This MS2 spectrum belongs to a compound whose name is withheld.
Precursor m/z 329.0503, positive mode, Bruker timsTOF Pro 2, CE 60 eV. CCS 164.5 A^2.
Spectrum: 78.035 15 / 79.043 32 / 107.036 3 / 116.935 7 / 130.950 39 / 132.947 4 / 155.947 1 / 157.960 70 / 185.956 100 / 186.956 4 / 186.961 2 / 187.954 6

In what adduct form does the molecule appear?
[M+H]+
Precursor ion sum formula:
C13H18BrN2O3+
Label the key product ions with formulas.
185.956 C6H5BrNO+, 157.960 C5H5BrN+, 79.043 C5H5N+
How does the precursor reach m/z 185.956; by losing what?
C7H13NO2
Elemental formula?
C13H17BrN2O3
Predicted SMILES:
CC(CN(C(=O)c1cc(Br)cn1C)C1CC1)C(=O)O
